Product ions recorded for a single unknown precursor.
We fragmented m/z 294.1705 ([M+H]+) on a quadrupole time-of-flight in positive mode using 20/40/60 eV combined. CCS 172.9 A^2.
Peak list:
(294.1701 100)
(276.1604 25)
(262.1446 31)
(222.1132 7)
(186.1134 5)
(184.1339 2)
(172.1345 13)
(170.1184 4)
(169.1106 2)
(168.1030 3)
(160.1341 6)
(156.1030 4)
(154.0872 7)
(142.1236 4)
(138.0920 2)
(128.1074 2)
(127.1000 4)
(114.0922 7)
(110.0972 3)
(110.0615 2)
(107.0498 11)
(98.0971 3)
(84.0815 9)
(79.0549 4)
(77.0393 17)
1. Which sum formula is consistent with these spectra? C16H23NO4
2. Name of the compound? 1-[6-(methoxymethyl)-2,2-dimethylmorpholin-4-yl]-2-phenoxyethan-1-one
3. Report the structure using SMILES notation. COCC1CN(C(=O)COc2ccccc2)CC(C)(C)O1
